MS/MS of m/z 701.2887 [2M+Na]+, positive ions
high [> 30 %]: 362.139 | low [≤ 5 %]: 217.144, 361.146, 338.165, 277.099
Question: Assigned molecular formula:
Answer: C18H18FN5O
Question: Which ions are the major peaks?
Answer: 362.139 C18H18FN5NaO+
Question: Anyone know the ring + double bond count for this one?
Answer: 12
Question: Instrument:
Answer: Bruker timsTOF Pro 2
Question: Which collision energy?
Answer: 60 eV
Question: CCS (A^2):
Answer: 264.2
